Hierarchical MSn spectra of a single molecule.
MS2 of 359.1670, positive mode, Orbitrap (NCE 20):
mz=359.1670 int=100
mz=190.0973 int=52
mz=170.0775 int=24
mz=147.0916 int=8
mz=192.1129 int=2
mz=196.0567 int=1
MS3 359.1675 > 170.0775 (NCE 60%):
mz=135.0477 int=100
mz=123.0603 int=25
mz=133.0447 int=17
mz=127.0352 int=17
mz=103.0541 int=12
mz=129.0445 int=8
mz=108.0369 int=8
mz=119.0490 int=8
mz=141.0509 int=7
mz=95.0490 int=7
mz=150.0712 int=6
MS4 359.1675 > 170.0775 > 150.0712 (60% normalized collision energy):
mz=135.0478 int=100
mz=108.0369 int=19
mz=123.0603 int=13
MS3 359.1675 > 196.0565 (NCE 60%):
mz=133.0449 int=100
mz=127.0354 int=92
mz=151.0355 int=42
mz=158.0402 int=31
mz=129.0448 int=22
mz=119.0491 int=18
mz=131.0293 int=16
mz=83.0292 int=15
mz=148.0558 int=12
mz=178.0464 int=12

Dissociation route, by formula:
C19H21F2N4O+ -(C10H11N3O)-> C9H10F2N+ -(FH)-> C9H9FN+
C19H21F2N4O+ -(C9H13N3)-> C10H8F2NO+
Question: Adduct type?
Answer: [M+H]+
Question: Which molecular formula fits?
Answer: C19H20F2N4O
Question: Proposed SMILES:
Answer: O=C(NCCc1cnc(C2CC2)nc1)N1CCc2c(F)ccc(F)c2C1
